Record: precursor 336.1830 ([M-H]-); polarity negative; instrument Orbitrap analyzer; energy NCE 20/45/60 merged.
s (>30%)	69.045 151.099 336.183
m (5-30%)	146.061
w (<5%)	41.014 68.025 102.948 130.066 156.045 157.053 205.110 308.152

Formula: C19H23N5O
Smiles: CCn1cnnc1C1CCCCN1C(=O)Cc1c[nH]c2ccccc12
Name: 1-[2-(4-ETHYL-4H-1,2,4-TRIAZOL-3-YL)PIPERIDIN-1-YL]-2-(1H-INDOL-3-YL)ETHAN-1-ONE
